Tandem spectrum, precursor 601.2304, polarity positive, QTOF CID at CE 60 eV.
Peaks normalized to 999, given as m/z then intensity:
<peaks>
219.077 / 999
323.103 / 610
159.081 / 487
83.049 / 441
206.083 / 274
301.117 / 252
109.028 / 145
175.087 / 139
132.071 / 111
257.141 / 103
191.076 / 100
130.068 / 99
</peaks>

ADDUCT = [2M+H]+
NEUTRAL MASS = 300.1110
PRECURSOR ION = C32H33N4O8+
FRAGMENTS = 132.071 C8H8N2+, 130.068 C9H8N+, 83.049 C5H7O+
FORMULA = C16H16N2O4
RDBE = 10
GROUPS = amide; carbamate; benzene ring; furan
SMILES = c1(C)c(NC(=O)c2occc2C)cccc1N1CCOC1=O
